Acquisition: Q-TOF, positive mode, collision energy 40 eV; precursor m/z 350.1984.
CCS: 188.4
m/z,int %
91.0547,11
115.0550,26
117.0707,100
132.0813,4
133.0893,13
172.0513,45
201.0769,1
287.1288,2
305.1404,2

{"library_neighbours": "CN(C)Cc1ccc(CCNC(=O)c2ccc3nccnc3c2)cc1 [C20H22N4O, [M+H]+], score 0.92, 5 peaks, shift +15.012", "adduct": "[M+H]+", "formula": "C20H23N5O", "fragments": "172.0513 C9H6N3O+, 117.0707 C9H9+, 115.0550 C9H7+", "smiles": "CN(C)CCc1ccc(CNC(=O)c2cnn(-c3ccccc3)n2)cc1", "name": "N-({4-[2-(dimethylamino)ethyl]phenyl}methyl)-2-phenyl-2H-1,2,3-triazole-4-carboxamide"}
